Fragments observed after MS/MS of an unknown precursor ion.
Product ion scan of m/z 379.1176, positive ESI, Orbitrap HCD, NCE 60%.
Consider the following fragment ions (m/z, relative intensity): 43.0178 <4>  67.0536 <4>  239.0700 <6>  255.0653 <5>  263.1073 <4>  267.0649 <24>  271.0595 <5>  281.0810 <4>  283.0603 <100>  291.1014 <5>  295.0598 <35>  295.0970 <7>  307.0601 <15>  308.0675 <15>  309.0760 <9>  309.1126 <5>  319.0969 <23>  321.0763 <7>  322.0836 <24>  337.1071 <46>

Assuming [M+H]+, what neutral mass results? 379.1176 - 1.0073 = 378.1103 Da.
For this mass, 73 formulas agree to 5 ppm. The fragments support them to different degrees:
C22H18O6 0.0 ppm, 99%
C14H19F5O6 +0.4 ppm, 99%
C20H20F2O3S +0.5 ppm, 99%
C12H16F2N6O6 +1.0 ppm, 99%
C14H22N2O8S +1.7 ppm, 99%
Tie-break: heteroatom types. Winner C22H18O6 (0.0 ppm, RDBE 14); runner-up C14H19F5O6 needs more element kinds.
With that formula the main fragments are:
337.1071 C20H17O5+, loss of ketene (C2H2O)
322.0836 C19H14O5+, loss of C3H5O
319.0969 C20H15O4+, loss of acetic acid (C2H4O2)
308.0675 C18H12O5+, loss of C4H7O
295.0598 C17H11O5+, loss of C5H8O
283.0603 C16H11O5+, loss of C6H8O
267.0649 C16H11O4+, loss of C6H8O2
Fragment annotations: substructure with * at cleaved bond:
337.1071 *Oc1ccc(-c2coc3cc4c(c(O)c3c2=O)C=CC(C)(C)O4)cc1
319.0969 *c1ccc(-c2coc3cc4c(c(O)c3c2=O)C=CC(C)(C)O4)cc1
295.0598 *c1cc2occ(-c3ccc(OC(C)=O)cc3)c(=O)c2c(O)c1*
Assign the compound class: Phenylpropanoids and polyketides > Isoflavonoids
The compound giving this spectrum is Alpinumisoflavone acetate, C22H18O6, SMILES CC(=O)Oc1ccc(-c2coc3cc4c(c(O)c3c2=O)C=CC(C)(C)O4)cc1.
